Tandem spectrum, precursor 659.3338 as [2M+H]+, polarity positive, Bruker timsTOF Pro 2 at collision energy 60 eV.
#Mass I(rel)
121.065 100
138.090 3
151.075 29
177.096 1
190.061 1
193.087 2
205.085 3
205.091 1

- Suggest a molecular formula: C19H23NO4
- The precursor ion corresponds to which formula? C38H47N2O8+
- Translate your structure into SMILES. COc1cccc(CNC(=O)CCc2ccc(OC)c(OC)c2)c1
